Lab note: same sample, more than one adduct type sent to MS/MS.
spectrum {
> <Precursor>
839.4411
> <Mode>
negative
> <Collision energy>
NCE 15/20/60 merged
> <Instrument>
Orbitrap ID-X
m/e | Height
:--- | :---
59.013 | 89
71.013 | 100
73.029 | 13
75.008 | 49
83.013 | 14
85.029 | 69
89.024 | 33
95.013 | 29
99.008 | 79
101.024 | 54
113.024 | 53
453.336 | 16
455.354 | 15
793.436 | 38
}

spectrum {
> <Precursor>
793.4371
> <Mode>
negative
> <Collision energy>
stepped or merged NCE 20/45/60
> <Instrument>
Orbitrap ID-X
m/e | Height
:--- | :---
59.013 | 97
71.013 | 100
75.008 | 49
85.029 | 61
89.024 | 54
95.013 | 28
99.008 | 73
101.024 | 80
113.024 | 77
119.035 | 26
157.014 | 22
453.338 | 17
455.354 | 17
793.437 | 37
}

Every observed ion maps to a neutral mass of 794.4429 from 839.4411 as [M+HCOO]-, 794.4444 from 793.4371 as [M-H]-.
Assigned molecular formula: C42H66O14. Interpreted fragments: from the [M-H]- precursor, 113.024 C5H5O3-, 101.024 C4H5O3-, 99.008 C4H3O3-, 71.013 C3H3O2-, 59.013 C2H3O2-. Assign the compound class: Lipids and lipid-like molecules / Prenol lipids. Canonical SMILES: CC1(C)CCC2(C(=O)O)CCC3(C)C(=CCC4C5(C)CCC(OC6OC(C(=O)O)C(O)C(O)C6OC6OC(CO)C(O)C(O)C6O)C(C)(C)C5CCC43C)C2C1. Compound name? Zingibroside R1. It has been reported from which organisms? Hedera taurica, Panax japonicus.
